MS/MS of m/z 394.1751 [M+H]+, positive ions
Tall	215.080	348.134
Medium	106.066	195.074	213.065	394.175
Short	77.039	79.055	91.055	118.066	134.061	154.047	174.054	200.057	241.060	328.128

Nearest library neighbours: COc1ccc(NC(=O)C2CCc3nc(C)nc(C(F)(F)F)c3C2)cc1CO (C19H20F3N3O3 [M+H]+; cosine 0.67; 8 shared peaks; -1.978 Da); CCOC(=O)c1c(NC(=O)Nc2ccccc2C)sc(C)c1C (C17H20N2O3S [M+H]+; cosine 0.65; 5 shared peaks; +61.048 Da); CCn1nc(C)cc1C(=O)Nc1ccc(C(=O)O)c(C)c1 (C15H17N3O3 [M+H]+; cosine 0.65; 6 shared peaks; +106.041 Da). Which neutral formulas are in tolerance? C20H22F3N3O2 (+3.6 ppm), C14H24FN5O7 (+4.7 ppm), C16H31ClF3NO2S (-9.6 ppm); 100 CHNOPSFCl formulas within 10 ppm. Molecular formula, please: C20H22F3N3O2. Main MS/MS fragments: 348.134 C18H17F3N3O+, 241.060 C11H8F3N2O+, 200.057 C9H7F3N2+, 174.054 C8H7F3N+. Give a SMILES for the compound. n1c(C)nc2c(c1C(F)(F)F)CC(C(=O)Nc1cccc(COCC)c1)CC2. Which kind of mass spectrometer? Bruker timsTOF Pro 2. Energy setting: stepped 20/40/60 eV. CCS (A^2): 196.5.
